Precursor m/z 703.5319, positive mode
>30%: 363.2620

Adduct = [2M+Na]+
Formula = C19H36N2O3
Precursor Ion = C38H72N4NaO6+
Groups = amide; tertiary amine; morpholine
Smiles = CC1CCC(C(C)C)C(OCC(=O)NCC(C)N2CCOCC2)C1
Name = 2-{[5-methyl-2-(propan-2-yl)cyclohexyl]oxy}-N-[2-(morpholin-4-yl)propyl]acetamide
Instrument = Bruker timsTOF Pro 2
Collision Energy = stepped 20/40/60 eV
Ccs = 285.8
